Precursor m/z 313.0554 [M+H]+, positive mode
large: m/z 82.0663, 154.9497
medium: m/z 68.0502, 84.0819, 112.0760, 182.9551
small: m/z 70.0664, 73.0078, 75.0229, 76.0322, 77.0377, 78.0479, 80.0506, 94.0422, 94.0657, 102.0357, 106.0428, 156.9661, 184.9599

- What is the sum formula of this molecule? C13H17BrN2O2
- Structural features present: amide; primary amine; benzene ring; pyrrolidine; aryl bromide
- Give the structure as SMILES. NCC1CCN(C(=O)COc2cccc(Br)c2)C1
- Which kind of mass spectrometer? Bruker timsTOF Pro 2
- Energy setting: 60 eV
- CCS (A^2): 158.3
